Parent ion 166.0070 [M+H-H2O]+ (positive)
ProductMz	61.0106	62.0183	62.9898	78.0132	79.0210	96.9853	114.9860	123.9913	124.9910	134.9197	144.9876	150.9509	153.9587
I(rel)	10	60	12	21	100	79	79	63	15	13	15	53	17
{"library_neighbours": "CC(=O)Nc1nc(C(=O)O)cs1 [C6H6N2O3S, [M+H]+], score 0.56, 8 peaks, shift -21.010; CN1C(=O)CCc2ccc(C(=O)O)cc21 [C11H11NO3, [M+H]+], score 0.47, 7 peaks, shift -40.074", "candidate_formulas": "C6H5N3O2S (+0.2 ppm), C5H7ClFNO3 (+2.4 ppm), C4H7FNO4P (+3.4 ppm)", "formula": "C6H5N3O2S", "precursor_ion": "C6H4N3OS+", "rdbe": "6", "smiles": "O=C(O)c1cn2nc(C)sc2n1", "name": "2-Methylimidazo[2,1-b][1,3,4]thiadiazole-6-carboxylic acid", "instrument": "Orbitrap ID-X", "collision_energy": "NCE 20%"}
